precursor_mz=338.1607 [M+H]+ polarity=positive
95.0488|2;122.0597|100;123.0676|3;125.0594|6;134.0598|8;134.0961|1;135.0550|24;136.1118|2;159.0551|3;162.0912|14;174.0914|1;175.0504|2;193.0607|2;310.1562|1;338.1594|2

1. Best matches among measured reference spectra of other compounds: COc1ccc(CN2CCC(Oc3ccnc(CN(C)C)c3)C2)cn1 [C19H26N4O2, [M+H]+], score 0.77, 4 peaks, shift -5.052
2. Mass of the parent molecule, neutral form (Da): 337.1539
3. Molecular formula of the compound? C18H19N5O2
4. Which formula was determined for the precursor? C18H20N5O2+
5. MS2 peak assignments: 162.0912 C10H12NO+; 134.0598 C8H8NO+
6. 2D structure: CCN(C(=O)c1nnn(-c2ccc(OC)cc2)n1)c1ccccc1C
7. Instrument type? Orbitrap ID-X
8. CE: NCE 20
